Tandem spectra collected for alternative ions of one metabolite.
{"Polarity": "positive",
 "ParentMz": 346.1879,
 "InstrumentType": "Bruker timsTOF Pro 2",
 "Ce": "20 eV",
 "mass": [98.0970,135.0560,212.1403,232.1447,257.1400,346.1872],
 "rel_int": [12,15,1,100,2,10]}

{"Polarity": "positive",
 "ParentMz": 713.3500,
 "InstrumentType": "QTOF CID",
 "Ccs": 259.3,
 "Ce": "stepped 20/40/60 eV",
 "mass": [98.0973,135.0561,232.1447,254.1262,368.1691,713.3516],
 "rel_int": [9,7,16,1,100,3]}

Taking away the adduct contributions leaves 345.1806 from 346.1879 as [M+H]+; 345.1804 from 713.3500 as [2M+Na]+.
Question: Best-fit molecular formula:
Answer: C17H23N5O3
Question: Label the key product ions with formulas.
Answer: from the [2M+Na]+ precursor, 368.1691 C17H23N5NaO3+, 232.1447 C13H18N3O+, 135.0561 C7H7N2O+, 98.0973 C6H12N+
Question: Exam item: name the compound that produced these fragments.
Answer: 1-(5-cyclopropyl-1H-pyrazole-3-carbonyl)-2-[5-(methoxymethyl)-1,2,4-oxadiazol-3-yl]azepane
Question: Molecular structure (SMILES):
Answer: C1(c2noc(COC)n2)CCCCCN1C(=O)c1cc(C2CC2)[nH]n1
